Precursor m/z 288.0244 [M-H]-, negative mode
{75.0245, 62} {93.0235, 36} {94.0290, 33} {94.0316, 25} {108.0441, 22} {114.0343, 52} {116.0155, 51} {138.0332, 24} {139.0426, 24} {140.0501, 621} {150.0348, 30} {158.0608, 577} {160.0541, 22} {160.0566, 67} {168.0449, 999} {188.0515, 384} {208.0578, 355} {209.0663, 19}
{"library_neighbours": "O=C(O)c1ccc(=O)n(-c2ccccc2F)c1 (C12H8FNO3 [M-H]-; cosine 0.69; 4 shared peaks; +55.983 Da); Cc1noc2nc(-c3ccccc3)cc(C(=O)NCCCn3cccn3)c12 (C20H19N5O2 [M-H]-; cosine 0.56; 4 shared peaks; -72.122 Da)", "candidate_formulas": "C12H10ClF2NO3 (-0.2 ppm), C10H12ClF4NS (+0.6 ppm), C13H8FN3O2S (-1.6 ppm), C7H11Cl2F2N5O (+2.8 ppm); 48 CHNOPSFCl formulas within 10 ppm", "formula": "C12H10ClF2NO3", "smiles": "CC1(C(=O)Nc2ccc(Cl)c(C(=O)O)c2)CC1(F)F", "instrument": "Bruker timsTOF Pro 2", "collision_energy": "40 eV", "ccs": "159.7"}
